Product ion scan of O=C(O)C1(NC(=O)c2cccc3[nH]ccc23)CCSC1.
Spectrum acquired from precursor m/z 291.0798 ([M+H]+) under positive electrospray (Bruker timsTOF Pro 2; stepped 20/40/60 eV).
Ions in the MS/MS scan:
>30% at m/z 116.051 [C8H6N+], 144.046 [C9H6NO+].
5-30% at m/z 89.039.
